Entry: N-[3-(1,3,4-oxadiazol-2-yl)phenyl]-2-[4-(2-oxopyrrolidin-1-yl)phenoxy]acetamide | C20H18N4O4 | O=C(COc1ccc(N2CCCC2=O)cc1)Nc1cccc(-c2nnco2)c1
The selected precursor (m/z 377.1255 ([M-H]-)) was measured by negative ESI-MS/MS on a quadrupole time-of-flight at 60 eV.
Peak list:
107.0381/29% 108.0459/13% [C6H6NO-] 117.0466/4% [C7H5N2-] 118.0299/8% [C7H4NO-] 120.0454/4% [C7H6NO-] 134.0243/9% [C7H4NO2-] 134.0601/4% [C8H8NO-] 148.0409/3% [C8H6NO2-] 157.0416/3% [C9H5N2O-] 176.0720/100% [C10H10NO2-] 207.0798/5% 274.0983/3% 276.1153/24%
